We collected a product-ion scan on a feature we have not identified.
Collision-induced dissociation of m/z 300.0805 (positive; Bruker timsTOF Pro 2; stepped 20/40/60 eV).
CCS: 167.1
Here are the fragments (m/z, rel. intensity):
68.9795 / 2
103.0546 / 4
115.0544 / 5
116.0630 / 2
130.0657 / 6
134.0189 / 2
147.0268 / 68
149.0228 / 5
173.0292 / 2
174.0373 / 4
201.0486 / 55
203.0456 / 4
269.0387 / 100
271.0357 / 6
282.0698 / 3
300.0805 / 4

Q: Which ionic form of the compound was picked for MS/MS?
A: [M+H]+
Q: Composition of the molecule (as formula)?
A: C15H13N3O2S
Q: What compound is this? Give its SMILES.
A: CNC(=O)c1cnc2sc(Cc3ccccc3)cn2c1=O
